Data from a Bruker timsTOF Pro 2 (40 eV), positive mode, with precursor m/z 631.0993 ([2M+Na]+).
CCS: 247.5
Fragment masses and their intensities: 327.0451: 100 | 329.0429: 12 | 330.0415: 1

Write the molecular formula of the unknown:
C11H16N2O4S2
What's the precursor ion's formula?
C22H32N4NaO8S4+
